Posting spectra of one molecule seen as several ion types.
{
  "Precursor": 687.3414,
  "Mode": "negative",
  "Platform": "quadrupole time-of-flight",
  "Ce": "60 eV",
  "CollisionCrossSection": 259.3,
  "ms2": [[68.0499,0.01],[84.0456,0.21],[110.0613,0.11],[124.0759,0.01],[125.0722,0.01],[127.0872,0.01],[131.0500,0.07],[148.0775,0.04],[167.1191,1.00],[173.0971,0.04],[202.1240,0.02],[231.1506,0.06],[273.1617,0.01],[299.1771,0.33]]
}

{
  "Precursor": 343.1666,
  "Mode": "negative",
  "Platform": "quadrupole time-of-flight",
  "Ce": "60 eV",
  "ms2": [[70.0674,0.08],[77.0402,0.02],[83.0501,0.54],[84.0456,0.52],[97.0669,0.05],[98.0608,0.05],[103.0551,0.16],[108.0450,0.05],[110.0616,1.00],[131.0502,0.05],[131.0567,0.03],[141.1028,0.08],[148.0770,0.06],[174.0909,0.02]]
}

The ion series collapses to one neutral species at 344.1743 from 687.3414 as [2M-H]-, 344.1739 from 343.1666 as [M-H]-.
Formula	C19H24N2O4
Fragments	from the [2M-H]- precursor, 299.1771 C18H23N2O2-; 167.1191 C9H15N2O-; 131.0500 C9H7O-; 110.0613 C6H8NO-; 84.0456 C4H6NO-
Smiles	O=C(CCc1ccccc1)N1CCCN(C(=O)C2(C(=O)O)CC2)CC1
